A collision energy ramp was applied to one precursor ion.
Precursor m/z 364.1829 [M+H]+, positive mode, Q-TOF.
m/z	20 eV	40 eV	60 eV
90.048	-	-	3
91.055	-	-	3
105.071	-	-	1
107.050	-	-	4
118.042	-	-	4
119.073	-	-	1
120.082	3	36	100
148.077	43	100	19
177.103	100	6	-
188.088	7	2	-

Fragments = 177.103 C10H13N2O+; 148.077 C9H10NO+
Formula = C22H22FN3O
Name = 4-{[4-(6-fluoro-1H-indol-3-yl)-1,2,3,6-tetrahydropyridin-1-yl]methyl}-N-methylbenzamide
Smiles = c1cc(C(=O)NC)ccc1CN1CC=C(c2c[nH]c3cc(F)ccc23)CC1
